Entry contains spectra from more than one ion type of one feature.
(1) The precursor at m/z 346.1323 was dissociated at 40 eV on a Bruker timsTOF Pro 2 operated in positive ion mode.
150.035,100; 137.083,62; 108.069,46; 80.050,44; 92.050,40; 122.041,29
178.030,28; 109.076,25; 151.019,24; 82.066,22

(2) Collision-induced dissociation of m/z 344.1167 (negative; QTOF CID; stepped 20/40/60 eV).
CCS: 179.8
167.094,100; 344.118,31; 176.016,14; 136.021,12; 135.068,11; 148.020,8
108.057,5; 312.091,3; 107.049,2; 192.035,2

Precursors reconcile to 345.1250 from 346.1323 as [M+H]+, 345.1240 from 344.1167 as [M-H]-.
- What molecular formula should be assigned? C16H16FN5O3
- List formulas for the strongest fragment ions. from the [M-H]- precursor, 176.016 C9H3FNO2-, 167.094 C7H11N4O-, 148.020 C8H3FNO-, 136.021 C7H3FNO-, 135.068 C6H7N4-
- Assigned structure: COC1CN(C(=O)Cc2noc3ccc(F)cc23)CC1c1c[nH]nn1
